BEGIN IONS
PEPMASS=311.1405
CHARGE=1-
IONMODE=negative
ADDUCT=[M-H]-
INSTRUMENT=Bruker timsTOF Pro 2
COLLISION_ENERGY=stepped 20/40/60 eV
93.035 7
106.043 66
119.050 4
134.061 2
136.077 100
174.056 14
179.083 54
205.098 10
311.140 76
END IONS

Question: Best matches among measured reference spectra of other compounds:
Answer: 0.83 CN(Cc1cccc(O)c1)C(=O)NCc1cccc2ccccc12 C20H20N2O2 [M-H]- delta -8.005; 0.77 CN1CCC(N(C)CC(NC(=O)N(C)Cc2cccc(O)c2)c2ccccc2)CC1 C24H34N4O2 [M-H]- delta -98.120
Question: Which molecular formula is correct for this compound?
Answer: C18H20N2O3
Question: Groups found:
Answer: phenol, urea, benzene ring
Question: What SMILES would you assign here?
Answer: CN(Cc1cccc(O)c1)C(=O)NCC1Cc2ccccc2O1
